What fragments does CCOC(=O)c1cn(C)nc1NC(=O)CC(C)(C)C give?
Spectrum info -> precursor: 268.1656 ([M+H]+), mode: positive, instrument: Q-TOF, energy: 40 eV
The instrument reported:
30-100%: 124.0510
5-30%: 142.0619	148.0513	170.0934
